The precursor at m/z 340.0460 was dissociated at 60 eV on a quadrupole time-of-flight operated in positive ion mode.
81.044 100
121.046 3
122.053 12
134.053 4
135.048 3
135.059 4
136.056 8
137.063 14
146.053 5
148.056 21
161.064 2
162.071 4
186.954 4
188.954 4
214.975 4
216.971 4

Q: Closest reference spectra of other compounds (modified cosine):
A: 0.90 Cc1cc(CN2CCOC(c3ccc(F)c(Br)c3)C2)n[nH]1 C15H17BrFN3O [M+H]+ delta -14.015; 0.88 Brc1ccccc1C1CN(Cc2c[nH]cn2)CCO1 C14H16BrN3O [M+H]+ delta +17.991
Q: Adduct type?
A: [M+H]+
Q: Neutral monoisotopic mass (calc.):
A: 339.0383
Q: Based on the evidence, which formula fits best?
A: C14H15BrFN3O
Q: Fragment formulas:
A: 162.071 C10H9FN+; 148.056 C9H7FN+; 146.053 C10H7F+; 122.053 C8H7F+; 81.044 C4H5N2+
Q: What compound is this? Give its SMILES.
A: c1(F)ccc(C2CN(Cc3c[nH]cn3)CCO2)cc1Br
